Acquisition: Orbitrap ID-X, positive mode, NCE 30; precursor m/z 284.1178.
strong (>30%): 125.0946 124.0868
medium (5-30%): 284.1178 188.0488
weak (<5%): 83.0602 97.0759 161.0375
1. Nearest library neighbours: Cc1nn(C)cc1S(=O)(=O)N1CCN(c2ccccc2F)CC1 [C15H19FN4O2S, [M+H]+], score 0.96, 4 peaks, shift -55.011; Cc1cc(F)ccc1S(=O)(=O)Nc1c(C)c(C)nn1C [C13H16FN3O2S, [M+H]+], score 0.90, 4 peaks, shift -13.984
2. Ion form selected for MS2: [M+H]+
3. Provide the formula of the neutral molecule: C11H17N5O2S
4. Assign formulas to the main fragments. 188.0488 C6H10N3O2S+, 125.0946 C6H11N3+, 124.0868 C6H10N3+, 83.0602 C4H7N2+
5. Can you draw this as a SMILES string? CCn1cc(S(=O)(=O)Nc2c(C)c(C)nn2C)cn1
